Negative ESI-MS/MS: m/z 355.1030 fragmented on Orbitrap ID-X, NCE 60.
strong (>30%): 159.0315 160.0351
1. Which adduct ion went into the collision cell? [M+Cl]-
2. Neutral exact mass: 320.1336
3. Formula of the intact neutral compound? C17H18F2N2O2
4. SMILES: COC(CNC(=O)NCc1ccc(F)cc1)c1cccc(F)c1
